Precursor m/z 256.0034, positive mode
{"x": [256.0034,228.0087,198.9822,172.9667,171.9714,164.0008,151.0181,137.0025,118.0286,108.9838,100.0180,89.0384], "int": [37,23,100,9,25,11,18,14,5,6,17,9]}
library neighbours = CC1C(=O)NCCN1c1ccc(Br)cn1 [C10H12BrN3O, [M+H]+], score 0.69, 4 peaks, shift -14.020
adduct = [M+H]+
formula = C10H7Cl2N3O
class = Diazanaphthalenes / Benzodiazines
groups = aniline nitrogen, guanidine, benzene ring, aryl chloride
smiles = O=C1CN2Cc3c(ccc(Cl)c3Cl)NC2=N1
name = anagrelide
instrument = Orbitrap ID-X, MSn scans merged into one pseudo-MS2
collision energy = merged NCE 20/40/45/60
